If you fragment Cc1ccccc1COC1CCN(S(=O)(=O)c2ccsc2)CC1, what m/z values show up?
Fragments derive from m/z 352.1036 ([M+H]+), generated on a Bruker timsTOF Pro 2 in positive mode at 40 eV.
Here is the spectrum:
big peaks: m/z 105.0702 [C8H9+]
mid-size peaks: m/z 79.0543 [C6H7+] 82.0653 [C5H8N+] 84.0808 [C5H10N+] 100.0760 [C5H10NO+] 146.9571 [C4H3O2S2+]
small peaks: m/z 104.0619 [C8H8+] 160.9731 [C5H5O2S2+]
